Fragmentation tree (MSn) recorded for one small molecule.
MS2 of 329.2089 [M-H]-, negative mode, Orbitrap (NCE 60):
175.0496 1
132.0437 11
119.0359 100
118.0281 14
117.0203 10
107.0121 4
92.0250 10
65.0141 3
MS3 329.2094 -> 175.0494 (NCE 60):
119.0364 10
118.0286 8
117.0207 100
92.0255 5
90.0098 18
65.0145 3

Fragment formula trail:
C17H25N6O- -(C10H20N)-> C7H5N5O-
FORMULA	C17H26N6O
SMILES	CC1CC(C)CN(C(C)(C)CNC(=O)c2ncnc3nc[nH]c23)C1
